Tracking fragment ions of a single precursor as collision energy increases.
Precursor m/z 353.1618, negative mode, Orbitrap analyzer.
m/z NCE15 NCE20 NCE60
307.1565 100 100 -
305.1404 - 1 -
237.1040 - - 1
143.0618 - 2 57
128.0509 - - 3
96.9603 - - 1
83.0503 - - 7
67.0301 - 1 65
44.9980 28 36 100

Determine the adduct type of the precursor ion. [M+HCOO]-
MS2 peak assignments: 307.1565 C18H19N4O-; 143.0618 C9H7N2-; 67.0301 C3H3N2-
Which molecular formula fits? C18H20N4O
Any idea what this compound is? rac-(1R,2R)-4-[(1H-pyrazol-1-yl)methyl]-2-[(quinolin-4-yl)amino]cyclopentan-1-ol
Give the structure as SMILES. OC1CC(Cn2cccn2)CC1Nc1ccnc2ccccc12
